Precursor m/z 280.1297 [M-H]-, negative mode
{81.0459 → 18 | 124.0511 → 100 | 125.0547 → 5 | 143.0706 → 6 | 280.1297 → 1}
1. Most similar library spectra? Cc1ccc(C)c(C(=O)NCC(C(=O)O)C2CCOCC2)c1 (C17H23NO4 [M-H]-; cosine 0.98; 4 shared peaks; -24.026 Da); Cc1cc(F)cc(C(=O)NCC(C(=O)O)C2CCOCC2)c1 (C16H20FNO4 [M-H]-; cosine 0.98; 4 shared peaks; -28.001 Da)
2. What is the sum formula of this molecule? C13H19N3O4
3. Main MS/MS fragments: 143.0706 C7H11O3-, 124.0511 C5H6N3O-, 81.0459 C4H5N2-
4. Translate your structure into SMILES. Cn1ccc(C(=O)NCC(C(=O)O)C2CCOCC2)n1
5. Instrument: Bruker timsTOF Pro 2
6. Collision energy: 40 eV
7. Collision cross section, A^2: 173.2
